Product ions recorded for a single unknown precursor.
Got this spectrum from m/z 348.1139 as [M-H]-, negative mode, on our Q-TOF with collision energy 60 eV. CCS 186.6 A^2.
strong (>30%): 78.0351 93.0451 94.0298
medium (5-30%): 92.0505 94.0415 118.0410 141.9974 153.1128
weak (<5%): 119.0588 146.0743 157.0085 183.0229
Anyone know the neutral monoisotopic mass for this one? 349.1209
What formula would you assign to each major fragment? 141.9974 C5H4NO2S-, 94.0415 C4H4N3-, 93.0451 C5H5N2-, 92.0505 C6H6N-, 78.0351 C5H4N-
What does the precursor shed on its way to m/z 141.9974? C10H14N4O
Which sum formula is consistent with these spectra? C15H19N5O3S
SMILES: COC1CC(CNS(=O)(=O)c2ccncc2)N(c2ccncn2)C1
